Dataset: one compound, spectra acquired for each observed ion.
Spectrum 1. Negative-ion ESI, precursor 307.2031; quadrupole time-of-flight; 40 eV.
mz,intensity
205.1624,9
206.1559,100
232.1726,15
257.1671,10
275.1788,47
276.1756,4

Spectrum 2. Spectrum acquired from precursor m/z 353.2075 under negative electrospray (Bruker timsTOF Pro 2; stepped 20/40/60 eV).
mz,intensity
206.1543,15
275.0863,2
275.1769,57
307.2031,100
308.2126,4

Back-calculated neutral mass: 308.2104 from 307.2031 as [M-H]-, 308.2093 from 353.2075 as [M+HCOO]-.
From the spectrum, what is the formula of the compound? C17H28N2O3
Peak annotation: from the [M-H]- precursor, 275.1788 C16H23N2O2-, 257.1671 C16H21N2O-, 232.1726 C15H22NO-, 206.1559 C13H20NO-, 205.1624 C14H21O-
Structure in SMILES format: COCC(NC(=O)C12CC3CC(C)(CC(C)(C3)C1)C2)C(N)=O
Name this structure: 2-[(3,5-dimethyladamantan-1-yl)formamido]-3-methoxypropanamide
